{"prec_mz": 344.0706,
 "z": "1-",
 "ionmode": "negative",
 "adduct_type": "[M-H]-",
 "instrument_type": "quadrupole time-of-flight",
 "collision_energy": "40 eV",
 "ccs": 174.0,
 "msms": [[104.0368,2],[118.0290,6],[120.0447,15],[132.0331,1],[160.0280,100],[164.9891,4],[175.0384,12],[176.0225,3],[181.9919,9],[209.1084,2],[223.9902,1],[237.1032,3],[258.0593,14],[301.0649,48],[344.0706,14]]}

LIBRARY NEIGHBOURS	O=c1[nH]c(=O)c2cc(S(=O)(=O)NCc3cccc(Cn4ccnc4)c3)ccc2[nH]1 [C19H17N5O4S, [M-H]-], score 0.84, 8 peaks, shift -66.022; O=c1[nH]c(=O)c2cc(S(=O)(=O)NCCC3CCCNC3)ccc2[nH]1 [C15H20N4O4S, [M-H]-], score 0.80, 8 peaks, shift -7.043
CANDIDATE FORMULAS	C13H19ClF3NO2S (+0.5 ppm), C16H15N3O4S (-1.3 ppm), C17H16FN3S2 (+2.6 ppm), C15H13FN5O2P (-3.5 ppm); 94 CHNOPSFCl formulas within 10 ppm
FORMULA	C16H15N3O4S
FRAGMENTS	160.0280 C8H4N2O2-
SMILES	Cc1cccc(CNS(=O)(=O)c2ccc3[nH]c(=O)[nH]c(=O)c3c2)c1
